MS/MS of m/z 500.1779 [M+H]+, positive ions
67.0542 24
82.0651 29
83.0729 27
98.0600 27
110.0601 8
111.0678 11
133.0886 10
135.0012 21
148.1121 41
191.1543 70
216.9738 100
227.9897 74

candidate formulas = C13H29ClF3N9O4S (+0.5 ppm), C24H29N5O3S2 (-1.1 ppm), C20H32ClF2N3O5S (-2.6 ppm), C27H28F2NO4P (-3.6 ppm); 173 CHNOPSFCl formulas within 5 ppm
formula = C24H29N5O3S2
fragments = 227.9897 C7H6N3O2S2+, 191.1543 C12H19N2+, 148.1121 C10H14N+
rdbe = 13
name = 4-({4-[4-(2,3-DIMETHYLPHENYL)PIPERAZINE-1-CARBONYL]PIPERIDIN-1-YL}SULFONYL)-2,1,3-BENZOTHIADIAZOLE
smiles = Cc1cccc(N2CCN(C(=O)C3CCN(S(=O)(=O)c4cccc5nsnc45)CC3)CC2)c1C
instrument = Orbitrap ID-X
collision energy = NCE 60%
